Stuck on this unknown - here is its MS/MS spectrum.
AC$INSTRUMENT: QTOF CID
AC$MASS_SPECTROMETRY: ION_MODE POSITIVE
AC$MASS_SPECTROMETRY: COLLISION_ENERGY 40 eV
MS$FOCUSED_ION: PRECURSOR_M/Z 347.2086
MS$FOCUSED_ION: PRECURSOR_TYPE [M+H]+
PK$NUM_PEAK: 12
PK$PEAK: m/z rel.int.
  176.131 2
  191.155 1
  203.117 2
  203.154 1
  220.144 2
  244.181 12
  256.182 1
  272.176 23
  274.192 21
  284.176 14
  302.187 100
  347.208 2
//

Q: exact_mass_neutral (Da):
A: 346.2005
Q: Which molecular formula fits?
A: C18H26N4O3
Q: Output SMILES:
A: N(C(=O)c1ccnc(N2CCCC(C)C2)c1)C1(C(N)=O)CCOCC1
Q: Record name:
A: N-(4-carbamoyloxan-4-yl)-2-(3-methylpiperidin-1-yl)pyridine-4-carboxamide
